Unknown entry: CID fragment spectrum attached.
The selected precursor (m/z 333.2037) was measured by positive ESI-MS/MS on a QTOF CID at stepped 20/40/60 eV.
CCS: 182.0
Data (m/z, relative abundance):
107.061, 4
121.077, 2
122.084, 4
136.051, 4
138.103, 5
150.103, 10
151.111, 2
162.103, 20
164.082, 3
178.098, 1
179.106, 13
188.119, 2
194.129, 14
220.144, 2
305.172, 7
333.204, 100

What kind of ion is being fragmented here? [M+H]+. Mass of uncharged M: 332.1961. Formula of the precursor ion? C16H25N6O2+. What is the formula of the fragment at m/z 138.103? C7H12N3+. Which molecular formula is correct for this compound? C16H24N6O2. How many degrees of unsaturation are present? 8. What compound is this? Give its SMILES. CCc1cc(N2CC(OC)CC2c2n[nH]c(=O)n2CC)nc(C)n1.
